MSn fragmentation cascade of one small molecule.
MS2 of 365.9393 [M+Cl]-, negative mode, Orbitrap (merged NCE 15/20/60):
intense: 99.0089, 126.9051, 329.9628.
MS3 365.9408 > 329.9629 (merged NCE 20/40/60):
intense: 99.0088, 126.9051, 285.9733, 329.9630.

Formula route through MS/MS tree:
C11H10ClINO3- -(ClH)-> C11H9INO3-
formula: C11H10INO3
smiles: O=C(O)C1CC(=O)N(c2ccc(I)cc2)C1
name: 1-(4-iodophenyl)-5-oxopyrrolidine-3-carboxylic acid
